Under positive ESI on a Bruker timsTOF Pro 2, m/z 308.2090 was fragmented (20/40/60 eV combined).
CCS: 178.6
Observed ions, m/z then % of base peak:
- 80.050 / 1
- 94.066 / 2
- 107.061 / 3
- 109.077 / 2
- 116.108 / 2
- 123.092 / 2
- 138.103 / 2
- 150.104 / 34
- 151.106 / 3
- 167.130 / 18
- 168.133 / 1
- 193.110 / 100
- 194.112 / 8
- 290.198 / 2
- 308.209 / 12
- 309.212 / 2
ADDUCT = [M+H]+
NEUTRAL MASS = 307.2008
CANDIDATE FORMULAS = C13H30N3O3P (-2.5 ppm), C15H25N5O2 (+2.9 ppm), C14H30ClN3O2 (-3.0 ppm), C15H33NOS2 (+4.4 ppm); 9 CHNOPSFCl formulas within 10 ppm
FORMULA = C15H25N5O2
SMILES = N(CCC1(O)CCC1)C(=O)NCc1cc(C)nc(N(C)C)n1
NAME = 1-{[2-(dimethylamino)-6-methylpyrimidin-4-yl]methyl}-3-[2-(1-hydroxycyclobutyl)ethyl]urea
